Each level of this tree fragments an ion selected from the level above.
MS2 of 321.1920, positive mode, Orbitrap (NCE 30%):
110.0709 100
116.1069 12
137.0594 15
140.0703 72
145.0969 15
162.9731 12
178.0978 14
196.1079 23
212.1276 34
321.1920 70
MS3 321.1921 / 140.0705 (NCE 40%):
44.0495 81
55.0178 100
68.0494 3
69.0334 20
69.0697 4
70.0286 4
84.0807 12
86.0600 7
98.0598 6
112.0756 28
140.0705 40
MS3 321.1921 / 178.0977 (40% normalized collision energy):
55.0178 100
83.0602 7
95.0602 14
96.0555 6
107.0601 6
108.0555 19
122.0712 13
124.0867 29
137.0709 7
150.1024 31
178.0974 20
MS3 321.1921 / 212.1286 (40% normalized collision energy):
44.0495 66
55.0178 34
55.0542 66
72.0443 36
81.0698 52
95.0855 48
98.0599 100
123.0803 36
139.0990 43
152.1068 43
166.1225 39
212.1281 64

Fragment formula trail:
C16H25N4O3+, minus C9H15N3O gives C7H10NO2+
C16H25N4O3+, minus C7H13NO2 gives C9H12N3O+
C16H25N4O3+, minus C5H7N3 gives C11H18NO3+
How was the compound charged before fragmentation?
[M+H]+
Neutral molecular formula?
C16H24N4O3
Tentative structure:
C(=O)(C1CCC(=O)N(c2cnn(C)c2)C1)N1CCOCC1(C)C
